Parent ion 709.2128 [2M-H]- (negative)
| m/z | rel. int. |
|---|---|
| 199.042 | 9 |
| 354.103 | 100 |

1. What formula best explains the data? C17H17N5O2S
2. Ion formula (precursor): C34H33N10O4S2-
3. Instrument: Bruker timsTOF Pro 2
4. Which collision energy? 20 eV
5. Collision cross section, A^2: 250.3
